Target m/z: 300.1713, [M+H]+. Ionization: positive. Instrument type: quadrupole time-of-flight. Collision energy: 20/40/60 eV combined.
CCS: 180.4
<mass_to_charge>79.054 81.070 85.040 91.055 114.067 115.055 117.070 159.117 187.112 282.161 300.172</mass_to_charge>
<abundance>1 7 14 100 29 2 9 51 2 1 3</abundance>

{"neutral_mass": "299.1634", "formula": "C17H21N3O2", "groups": "amide, benzene ring", "smiles": "Cc1nnc(CNC(=O)C2CCC(c3ccccc3)CC2)o1"}
